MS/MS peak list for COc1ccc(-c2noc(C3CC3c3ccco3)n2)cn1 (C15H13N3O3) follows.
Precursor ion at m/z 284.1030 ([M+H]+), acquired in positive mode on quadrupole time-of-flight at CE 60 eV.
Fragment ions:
• 77.0387 = 94 C6H5+
• 79.0543 = 42 C6H7+
• 80.0371 = 48 C4H4N2+
• 92.0371 = 27 C5H4N2+
• 103.0295 = 69
• 107.0486 = 27 C7H7O+
• 108.0322 = 30 C5H4N2O+
• 119.0247 = 35
• 120.0318 = 23
• 135.0535 = 70
• 136.0274 = 100
• 151.0508 = 38
